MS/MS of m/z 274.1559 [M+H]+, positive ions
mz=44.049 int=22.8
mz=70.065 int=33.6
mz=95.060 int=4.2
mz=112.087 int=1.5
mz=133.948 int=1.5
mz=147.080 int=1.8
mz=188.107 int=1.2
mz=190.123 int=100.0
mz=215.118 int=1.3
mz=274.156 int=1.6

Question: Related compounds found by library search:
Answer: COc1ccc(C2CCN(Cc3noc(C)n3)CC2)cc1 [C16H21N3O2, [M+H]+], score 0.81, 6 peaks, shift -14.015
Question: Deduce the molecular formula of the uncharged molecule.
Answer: C15H19N3O2
Question: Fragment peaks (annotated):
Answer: 190.123 C12H16NO+; 70.065 C4H8N+; 44.049 C2H6N+
Question: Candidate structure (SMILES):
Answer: Cc1nc(CN2CCC(c3ccc(O)cc3)CC2)no1
Question: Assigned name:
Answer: 4-{1-[(5-methyl-1,2,4-oxadiazol-3-yl)methyl]piperidin-4-yl}phenol
Question: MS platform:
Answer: Orbitrap ID-X
Question: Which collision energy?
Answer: NCE 30
